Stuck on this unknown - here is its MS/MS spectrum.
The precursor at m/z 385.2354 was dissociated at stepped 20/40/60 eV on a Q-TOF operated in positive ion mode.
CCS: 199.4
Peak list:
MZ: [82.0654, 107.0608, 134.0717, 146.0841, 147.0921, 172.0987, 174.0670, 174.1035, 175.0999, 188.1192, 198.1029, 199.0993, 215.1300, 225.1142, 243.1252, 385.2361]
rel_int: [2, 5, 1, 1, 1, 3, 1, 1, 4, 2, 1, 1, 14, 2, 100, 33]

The [M+H]+ assignment implies a neutral mass of 385.2354 - 1.0073 = 384.2281 Da.
For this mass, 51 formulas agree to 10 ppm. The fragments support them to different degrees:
C17H29FN6O3 -1.0 ppm, 99%
C20H28N6O2 +2.0 ppm, 100%
C18H33N4O3P -2.4 ppm, 96%
C15H29ClN10 +4.2 ppm, 87%
C15H26F2N10 -7.5 ppm, 96%
Candidate C20H28N6O2 preferred (+2.0 ppm, RDBE 10); candidates such as C17H29FN6O3 achieve the same coverage only with more heteroatom kinds.
Observed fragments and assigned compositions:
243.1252 C13H15N4O+, loss of C7H14N2O
215.1300 C12H15N4+, loss of C8H14N2O2
107.0608 C6H7N2+, loss of C14H22N4O2
Best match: 2-{1-[1-(4,6-dimethylpyrimidin-2-yl)-3-(propan-2-yl)-1H-pyrazole-4-carbonyl]piperidin-4-yl}acetamide (C20H28N6O2), SMILES Cc1cc(C)nc(-n2cc(C(=O)N3CCC(CC(N)=O)CC3)c(C(C)C)n2)n1
